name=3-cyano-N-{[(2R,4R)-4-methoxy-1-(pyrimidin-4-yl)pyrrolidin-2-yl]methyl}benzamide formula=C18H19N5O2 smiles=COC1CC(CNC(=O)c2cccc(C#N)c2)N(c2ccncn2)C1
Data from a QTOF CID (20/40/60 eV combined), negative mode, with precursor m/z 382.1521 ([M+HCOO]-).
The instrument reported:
SHORT (below 5%): 171.0562 [C10H7N2O-]	146.0730 [C8H8N3-]	93.0448 [C5H5N2-]
MEDIUM (5-30%): 145.0409 [C8H5N2O-]	102.0336 [C7H4N-]	94.0406 [C4H4N3-]
TALL (above 30% of base peak): 336.1468 [C18H18N5O2-]	304.1208 [C17H14N5O-]
Collision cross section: 266.6
